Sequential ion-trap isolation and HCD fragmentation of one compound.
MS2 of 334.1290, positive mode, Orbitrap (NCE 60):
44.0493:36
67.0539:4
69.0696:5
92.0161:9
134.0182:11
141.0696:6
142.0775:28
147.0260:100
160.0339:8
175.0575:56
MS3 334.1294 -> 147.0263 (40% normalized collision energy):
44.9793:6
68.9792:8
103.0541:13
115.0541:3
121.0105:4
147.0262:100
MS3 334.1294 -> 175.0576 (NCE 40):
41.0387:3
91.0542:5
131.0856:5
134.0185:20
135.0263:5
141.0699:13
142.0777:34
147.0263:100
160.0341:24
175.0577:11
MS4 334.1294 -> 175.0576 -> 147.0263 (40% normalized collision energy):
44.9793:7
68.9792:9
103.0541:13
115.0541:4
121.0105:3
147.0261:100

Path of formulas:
C18H24NOS2+ -(C9H17NOS)-> C9H7S+
C18H24NOS2+ -(C7H13NOS)-> C11H11S+ -(C2H4)-> C9H7S+
Adduct	[M+H]+
Formula	C18H23NOS2
Smiles	C1(SCC(=O)NC(C)Cc2csc3ccccc23)CCCC1
